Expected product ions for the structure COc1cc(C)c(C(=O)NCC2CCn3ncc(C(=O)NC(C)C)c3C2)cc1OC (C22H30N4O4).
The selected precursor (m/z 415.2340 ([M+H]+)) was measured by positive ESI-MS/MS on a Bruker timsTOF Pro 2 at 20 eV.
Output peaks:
large: [179.0709 [C10H11O3+] 356.1605 [C19H22N3O4+] 415.2352 [C22H31N4O4+]]
medium: [374.1719]
small: [263.1508 [C13H19N4O2+] 330.1811 [C18H24N3O3+] 397.2245 [C22H29N4O3+]]
CCS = 202.6
